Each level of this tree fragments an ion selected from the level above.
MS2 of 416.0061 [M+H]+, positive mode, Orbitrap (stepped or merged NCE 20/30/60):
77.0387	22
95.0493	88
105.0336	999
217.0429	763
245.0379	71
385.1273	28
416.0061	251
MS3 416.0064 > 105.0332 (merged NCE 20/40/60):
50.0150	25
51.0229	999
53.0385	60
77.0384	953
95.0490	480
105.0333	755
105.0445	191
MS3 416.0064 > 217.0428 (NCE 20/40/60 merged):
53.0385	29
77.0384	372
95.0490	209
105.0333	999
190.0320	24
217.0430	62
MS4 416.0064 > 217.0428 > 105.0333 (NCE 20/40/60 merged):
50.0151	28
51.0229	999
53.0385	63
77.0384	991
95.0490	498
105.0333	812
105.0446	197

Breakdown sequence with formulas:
C18H15BrN3O2S+ -(C11H10BrN3OS)-> C7H5O+
C18H15BrN3O2S+ -(C7H6BrNO)-> C11H9N2OS+ -(C4H4N2S)-> C7H5O+
FORMULA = C18H14BrN3O2S
SMILES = O=C(Cc1csc(NC(=O)c2ccccc2)n1)Nc1cccc(Br)c1
